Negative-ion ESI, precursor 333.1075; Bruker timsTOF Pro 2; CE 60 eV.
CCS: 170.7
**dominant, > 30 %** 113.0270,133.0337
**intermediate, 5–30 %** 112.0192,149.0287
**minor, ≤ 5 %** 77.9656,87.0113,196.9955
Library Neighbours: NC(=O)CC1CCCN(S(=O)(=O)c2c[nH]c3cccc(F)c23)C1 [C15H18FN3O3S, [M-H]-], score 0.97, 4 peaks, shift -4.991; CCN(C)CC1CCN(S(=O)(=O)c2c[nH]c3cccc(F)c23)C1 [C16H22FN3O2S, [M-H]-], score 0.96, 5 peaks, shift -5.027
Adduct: [M-H]-
Formula: C17H19FN2O2S
Fragments: 113.0270 C8H3N-, 112.0192 C8H2N-
Smiles: c12cccc(F)c1c(S(=O)(=O)N1CC3(CCC3)C1C1CC1)c[nH]2
